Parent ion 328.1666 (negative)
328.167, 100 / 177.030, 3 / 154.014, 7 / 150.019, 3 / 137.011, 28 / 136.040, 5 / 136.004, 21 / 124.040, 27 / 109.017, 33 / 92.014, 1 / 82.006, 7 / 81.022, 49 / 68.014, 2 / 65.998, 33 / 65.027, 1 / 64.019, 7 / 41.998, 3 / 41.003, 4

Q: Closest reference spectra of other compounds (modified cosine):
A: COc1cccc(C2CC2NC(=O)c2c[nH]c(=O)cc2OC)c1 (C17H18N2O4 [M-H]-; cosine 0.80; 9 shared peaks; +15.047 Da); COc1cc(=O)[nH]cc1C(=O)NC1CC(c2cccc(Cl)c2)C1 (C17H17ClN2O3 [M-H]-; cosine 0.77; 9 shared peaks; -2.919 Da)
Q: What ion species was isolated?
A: [M-H]-
Q: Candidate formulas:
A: C18H23N3O3 (-0.2 ppm), C15H27ClF3NO (+1.7 ppm), C10H27N5O5S (+1.8 ppm), C12H24N7O2P (+2.9 ppm); 16 CHNOPSFCl formulas within 5 ppm
Q: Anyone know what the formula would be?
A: C18H23N3O3
Q: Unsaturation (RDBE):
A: 9
Q: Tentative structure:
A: COc1cc(=O)[nH]cc1C(=O)N1CCCCCC1c1cccn1C
Q: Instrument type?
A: Orbitrap ID-X, MSn scans merged into one pseudo-MS2
Q: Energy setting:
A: NCE 20/40/45/60 merged
